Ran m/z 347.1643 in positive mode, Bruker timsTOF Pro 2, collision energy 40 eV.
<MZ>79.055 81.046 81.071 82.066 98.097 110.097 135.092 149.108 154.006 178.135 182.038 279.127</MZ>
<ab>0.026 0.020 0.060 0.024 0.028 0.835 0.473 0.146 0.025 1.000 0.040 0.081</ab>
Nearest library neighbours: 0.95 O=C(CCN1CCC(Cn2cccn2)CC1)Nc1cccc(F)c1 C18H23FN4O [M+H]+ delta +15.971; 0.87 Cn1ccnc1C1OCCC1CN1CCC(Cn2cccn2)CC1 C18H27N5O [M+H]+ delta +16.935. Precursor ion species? [M+H]+. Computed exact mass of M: 346.1560. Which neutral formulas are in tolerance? C11H22F4N6S (+2.2 ppm), C18H23ClN4O (+2.8 ppm), C13H23FN6O2S (-4.9 ppm); 64 CHNOPSFCl formulas within 10 ppm. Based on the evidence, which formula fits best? C18H23ClN4O. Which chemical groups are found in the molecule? amide; tertiary amine; benzene ring; piperidine; pyrazole; aryl chloride. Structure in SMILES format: O=C(CCN1CCC(Cn2cccn2)CC1)Nc1ccccc1Cl.
